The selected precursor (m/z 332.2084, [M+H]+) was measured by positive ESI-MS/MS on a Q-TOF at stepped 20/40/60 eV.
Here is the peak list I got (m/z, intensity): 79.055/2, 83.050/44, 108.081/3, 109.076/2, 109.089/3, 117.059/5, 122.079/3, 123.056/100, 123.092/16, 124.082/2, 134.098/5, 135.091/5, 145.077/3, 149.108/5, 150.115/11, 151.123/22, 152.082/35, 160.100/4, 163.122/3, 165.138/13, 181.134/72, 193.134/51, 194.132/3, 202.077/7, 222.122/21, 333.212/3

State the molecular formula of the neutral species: C17H25N5O2
Functional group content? amide, pyrazole
In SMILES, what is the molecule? CCc1cc(C(=O)NCC2CCOC2c2c(C)nn(C)c2C)[nH]n1
